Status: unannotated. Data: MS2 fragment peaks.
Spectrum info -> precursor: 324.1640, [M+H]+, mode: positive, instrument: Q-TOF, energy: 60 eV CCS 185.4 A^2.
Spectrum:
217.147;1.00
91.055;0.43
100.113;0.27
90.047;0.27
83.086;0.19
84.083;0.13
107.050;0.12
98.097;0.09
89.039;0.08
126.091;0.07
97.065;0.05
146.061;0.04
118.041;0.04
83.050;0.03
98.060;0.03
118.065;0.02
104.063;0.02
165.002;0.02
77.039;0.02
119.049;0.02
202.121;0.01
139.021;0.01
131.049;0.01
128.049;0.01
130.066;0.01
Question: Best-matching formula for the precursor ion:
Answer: C17H26NO3S+
Question: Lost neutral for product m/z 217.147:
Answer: C3H7O2S
Question: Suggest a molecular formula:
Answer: C17H25NO3S
Question: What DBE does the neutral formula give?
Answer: 6
Question: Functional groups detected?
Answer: amide, benzene ring, pyrrolidine
Question: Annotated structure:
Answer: CC(C)S(=O)(=O)c1ccc(CC(=O)N2CCC(C)(C)C2)cc1
